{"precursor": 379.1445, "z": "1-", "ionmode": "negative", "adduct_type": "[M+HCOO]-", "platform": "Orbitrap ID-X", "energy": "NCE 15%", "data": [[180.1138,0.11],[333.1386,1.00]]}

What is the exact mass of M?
334.1463
Candidate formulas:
C16H22N4O2S (-0.1 ppm), C12H25ClF2N2O4 (-2.4 ppm), C10H25Cl2FN6O (+3.6 ppm), C11H17F3N8O (-4.3 ppm); 26 CHNOPSFCl formulas within 5 ppm
What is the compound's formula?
C16H22N4O2S
Structure, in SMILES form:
CC(NC(=O)Nc1cc(C2CCCOC2)nn1C)c1cccs1
